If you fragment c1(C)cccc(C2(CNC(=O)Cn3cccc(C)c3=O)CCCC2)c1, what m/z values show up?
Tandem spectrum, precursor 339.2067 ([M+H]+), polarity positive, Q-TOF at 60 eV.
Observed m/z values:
strong (>30%): 92.050 [C6H6N+]
medium (5-30%): 65.039 [C5H5+] 94.065 [C6H8N+] 122.059 [C7H8NO+] 149.071 [C8H9N2O+]
Ion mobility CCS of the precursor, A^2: 190.8
